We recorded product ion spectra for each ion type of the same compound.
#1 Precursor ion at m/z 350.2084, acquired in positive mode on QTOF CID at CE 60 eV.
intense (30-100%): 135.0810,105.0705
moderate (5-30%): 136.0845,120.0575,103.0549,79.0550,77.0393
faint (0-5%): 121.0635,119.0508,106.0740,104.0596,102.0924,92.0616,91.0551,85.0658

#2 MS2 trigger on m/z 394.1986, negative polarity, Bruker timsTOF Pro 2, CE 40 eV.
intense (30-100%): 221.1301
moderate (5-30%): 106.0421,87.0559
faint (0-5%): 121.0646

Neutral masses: 349.2011 from 350.2084 as [M+H]+; 349.2004 from 394.1986 as [M+HCOO]-.
formula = C18H27N3O4
fragments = from the [M+HCOO]- precursor, 221.1301 C12H17N2O2-; 121.0646 C8H9O-; 87.0559 C3H7N2O-
smiles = COc1ccc(CCNC(=O)C(C)NC(=O)NCC2CCCO2)cc1
